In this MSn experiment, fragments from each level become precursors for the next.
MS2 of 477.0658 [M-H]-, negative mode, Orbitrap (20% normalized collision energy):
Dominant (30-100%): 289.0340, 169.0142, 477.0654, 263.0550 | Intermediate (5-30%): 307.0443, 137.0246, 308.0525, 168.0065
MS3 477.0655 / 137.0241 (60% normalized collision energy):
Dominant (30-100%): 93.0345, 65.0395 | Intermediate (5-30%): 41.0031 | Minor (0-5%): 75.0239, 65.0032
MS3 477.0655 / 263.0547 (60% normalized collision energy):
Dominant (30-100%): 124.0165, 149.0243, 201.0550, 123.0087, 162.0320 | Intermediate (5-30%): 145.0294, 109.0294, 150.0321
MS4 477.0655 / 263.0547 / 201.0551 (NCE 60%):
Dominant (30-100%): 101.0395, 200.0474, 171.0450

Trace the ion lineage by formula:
C21H17O13-, minus C14H12O10 gives C7H5O3-
C21H17O13-, minus C8H6O7 gives C13H11O6-
What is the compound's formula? C21H18O13. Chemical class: Benzenoids > Benzene and substituted derivatives > Benzoic acids and derivatives. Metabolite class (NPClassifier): Shikimates and Phenylpropanoids; Phenolic acids (C6-C1). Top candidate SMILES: C1(C(=O)O)=CC(OC(=O)c2cc(O)c(O)c(O)c2)C(O)C(OC(=O)c2cc(O)c(O)c(O)c2)C1. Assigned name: 3,5-Di-O-galloylshikimic acid.
